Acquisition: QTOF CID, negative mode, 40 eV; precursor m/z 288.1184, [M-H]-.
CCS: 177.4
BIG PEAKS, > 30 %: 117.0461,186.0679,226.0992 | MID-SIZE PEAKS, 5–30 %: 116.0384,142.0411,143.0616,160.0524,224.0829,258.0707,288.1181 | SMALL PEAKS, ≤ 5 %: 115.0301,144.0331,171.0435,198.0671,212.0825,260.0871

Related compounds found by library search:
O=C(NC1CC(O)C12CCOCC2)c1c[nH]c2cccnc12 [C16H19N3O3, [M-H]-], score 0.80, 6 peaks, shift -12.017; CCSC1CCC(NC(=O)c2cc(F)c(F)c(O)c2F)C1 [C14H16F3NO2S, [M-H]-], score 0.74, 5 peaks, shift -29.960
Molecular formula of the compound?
C15H19N3OS
Annotate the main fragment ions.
226.0992 C13H12N3O-; 186.0679 C10H8N3O-; 160.0524 C8H6N3O-; 117.0461 C7H5N2-; 116.0384 C7H4N2-
Loss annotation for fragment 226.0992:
C2H6S
Functional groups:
amide, thioether, benzene ring, imidazole
Q: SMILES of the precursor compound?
S(CC)C1CCC(NC(=O)c2ccc3[nH]cnc3c2)C1
Identified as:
N-[3-(ethylsulfanyl)cyclopentyl]-1H-1,3-benzodiazole-5-carboxamide
